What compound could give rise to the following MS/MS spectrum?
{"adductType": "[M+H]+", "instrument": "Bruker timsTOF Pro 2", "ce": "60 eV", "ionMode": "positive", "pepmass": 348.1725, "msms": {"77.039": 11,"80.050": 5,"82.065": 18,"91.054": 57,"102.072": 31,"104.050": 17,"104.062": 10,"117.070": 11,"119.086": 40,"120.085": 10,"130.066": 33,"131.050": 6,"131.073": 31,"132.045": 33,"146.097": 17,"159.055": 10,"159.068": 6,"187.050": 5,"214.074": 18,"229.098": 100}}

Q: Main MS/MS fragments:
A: 132.045 C5H7FNO2+, 119.086 C9H11+, 91.054 C7H7+
Q: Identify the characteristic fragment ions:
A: 91.054 = benzyl/tropylium, 77.039 = phenyl
Q: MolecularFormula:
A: C18H22FN3O3
Q: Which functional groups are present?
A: amide, phenol, alcohol, benzene ring, pyrrolidine, pyrazole
Q: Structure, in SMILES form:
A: c1ccc(C(C)C)cc1-n1cc(O)c(C(=O)N2CC(F)CC2CO)n1
